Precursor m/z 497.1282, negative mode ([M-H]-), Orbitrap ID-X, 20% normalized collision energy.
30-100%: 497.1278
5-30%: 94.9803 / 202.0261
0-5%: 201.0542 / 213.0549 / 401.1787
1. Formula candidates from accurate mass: C29H23ClN2O4 (+1.7 ppm), C17H33Cl2FN2O7S (-3.0 ppm), C22H26O13 (-3.7 ppm); 232 CHNOPSFCl formulas within 5 ppm
2. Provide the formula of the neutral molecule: C22H26O13
3. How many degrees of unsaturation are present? 10
4. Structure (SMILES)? O=C(O)c1cc(OC2OC(COC3OCC(O)C(O)C3O)C(O)C(O)C2O)c2ccccc2c1O
